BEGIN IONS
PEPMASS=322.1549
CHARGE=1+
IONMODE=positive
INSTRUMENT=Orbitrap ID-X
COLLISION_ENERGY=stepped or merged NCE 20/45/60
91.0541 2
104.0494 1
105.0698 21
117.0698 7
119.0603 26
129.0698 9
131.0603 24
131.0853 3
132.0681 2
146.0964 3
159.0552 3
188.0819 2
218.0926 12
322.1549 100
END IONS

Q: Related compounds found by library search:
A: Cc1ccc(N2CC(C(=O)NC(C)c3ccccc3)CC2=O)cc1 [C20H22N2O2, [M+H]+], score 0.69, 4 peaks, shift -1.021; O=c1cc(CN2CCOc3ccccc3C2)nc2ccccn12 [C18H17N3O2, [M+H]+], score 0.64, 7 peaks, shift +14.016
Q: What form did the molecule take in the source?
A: [M+H]+
Q: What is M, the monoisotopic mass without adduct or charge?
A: 321.1477
Q: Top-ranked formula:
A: C19H19N3O2
Q: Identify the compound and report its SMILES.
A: C1OC(CNC(=O)Cn2cnc3ccccc32)Cc2ccccc21
